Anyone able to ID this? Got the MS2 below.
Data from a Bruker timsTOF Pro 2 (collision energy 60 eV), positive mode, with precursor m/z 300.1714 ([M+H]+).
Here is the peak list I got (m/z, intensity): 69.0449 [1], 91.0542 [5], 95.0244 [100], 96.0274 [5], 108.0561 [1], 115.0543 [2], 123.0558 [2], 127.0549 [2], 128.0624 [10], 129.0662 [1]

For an [M+H]+ ion, the uncharged species has mass 300.1714 - 1.0073 = 299.1641 Da.
22 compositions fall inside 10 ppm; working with C17H21N3O2 (+2.5 ppm; RDBE 9).
Fragments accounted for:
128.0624 C10H8+, loss of C7H14N3O2
95.0244 C4H3N2O+, loss of C13H19NO
91.0542 C7H7+, loss of C10H15N3O2; benzyl/tropylium
The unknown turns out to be 1-ethyl-N-{[(2S,3R)-2-phenyloxolan-3-yl]methyl}-1H-pyrazole-5-carboxamide; its formula is C17H21N3O2 and its SMILES is CCn1nccc1C(=O)NCC1CCOC1c1ccccc1.
